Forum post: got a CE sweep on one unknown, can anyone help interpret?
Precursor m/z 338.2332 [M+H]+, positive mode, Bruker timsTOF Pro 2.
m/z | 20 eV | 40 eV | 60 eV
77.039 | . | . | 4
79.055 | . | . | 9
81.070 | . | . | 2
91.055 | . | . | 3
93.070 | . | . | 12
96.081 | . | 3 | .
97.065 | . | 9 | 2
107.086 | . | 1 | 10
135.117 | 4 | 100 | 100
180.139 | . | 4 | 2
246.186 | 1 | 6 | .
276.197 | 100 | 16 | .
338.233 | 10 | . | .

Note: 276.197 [C17H26NO2+] is the top peak at low CE, replaced by 135.117 [C10H15+] once the energy is high.
Formula: C19H31NO4
Smiles: O=C(NCC1(OCCO)CCOCC1)C12CC3CC(CC(C3)C1)C2
